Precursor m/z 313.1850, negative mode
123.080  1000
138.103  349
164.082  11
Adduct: [M-H]-
Formula: C15H24F2N4O
Smiles: CC(C)c1nn(C)cc1NC(=O)NCCC1CCC(F)(F)C1
Instrument: Bruker timsTOF Pro 2
Collision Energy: 40 eV
Ccs: 180.6
